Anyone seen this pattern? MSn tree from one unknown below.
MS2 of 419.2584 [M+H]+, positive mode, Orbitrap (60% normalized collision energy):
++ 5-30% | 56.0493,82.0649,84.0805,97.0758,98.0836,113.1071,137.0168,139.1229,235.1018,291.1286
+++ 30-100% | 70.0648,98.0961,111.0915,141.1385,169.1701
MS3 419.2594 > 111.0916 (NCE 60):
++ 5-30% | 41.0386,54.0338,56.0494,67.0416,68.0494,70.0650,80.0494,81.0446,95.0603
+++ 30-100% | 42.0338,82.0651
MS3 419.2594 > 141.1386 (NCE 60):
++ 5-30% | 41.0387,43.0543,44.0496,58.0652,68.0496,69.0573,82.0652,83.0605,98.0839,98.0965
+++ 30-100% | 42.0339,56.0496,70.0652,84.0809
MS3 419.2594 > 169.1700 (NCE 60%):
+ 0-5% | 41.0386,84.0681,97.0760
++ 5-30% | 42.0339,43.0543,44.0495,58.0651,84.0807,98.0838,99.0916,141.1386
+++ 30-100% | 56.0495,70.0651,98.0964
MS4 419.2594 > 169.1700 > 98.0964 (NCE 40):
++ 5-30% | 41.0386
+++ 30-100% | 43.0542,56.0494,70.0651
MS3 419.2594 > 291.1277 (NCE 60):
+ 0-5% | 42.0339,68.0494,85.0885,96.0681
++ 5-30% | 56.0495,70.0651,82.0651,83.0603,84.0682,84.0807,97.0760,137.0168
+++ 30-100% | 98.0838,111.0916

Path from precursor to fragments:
C21H35N6OS+ -(C15H24N4OS)-> C6H11N2+
C21H35N6OS+ -(C13H18N4OS)-> C8H17N2+
C21H35N6OS+ -(C11H14N4OS)-> C10H21N2+ -(C4H9N)-> C6H12N+
C21H35N6OS+ -(C7H16N2)-> C14H19N4OS+
Give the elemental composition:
C21H34N6OS
Give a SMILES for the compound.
CC(C)N1CCN(CCCN2CCN(Cc3nc(-c4cccs4)no3)CC2)CC1
